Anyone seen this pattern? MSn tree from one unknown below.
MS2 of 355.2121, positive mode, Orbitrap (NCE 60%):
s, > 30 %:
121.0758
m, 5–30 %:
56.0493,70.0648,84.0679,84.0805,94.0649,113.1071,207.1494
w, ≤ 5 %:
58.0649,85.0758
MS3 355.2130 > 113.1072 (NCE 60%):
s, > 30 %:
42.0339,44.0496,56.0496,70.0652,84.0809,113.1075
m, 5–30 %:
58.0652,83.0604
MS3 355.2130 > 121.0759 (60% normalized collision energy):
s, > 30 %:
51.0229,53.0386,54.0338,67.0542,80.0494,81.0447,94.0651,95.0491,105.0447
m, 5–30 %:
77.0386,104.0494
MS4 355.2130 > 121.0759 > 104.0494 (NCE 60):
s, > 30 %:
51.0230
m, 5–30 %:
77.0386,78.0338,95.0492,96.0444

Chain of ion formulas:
C20H27N4O2+ -(C14H14N2O2)-> C6H13N2+
C20H27N4O2+ -(C13H18N2O2)-> C7H9N2+ -(H3N)-> C7H6N+
Q: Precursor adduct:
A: [M+H]+
Q: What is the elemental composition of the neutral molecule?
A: C20H26N4O2
Q: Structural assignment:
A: O=C(C1CCc2[nH]ncc2C1)N1CCN(CCOc2ccccc2)CC1
Q: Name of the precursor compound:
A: 5-[4-(2-phenoxyethyl)piperazine-1-carbonyl]-4,5,6,7-tetrahydro-1H-indazole
